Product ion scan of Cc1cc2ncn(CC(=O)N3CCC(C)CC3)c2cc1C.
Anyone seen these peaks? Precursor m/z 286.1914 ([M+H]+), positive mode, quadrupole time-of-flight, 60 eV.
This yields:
major (over 30%): 159.0920 | moderate (5 to 30%): 98.0969,105.0700,112.1125,117.0577,132.0812,144.0686,145.0763,158.0831 | minor (up to 5%): 70.0658,131.0614,157.0769
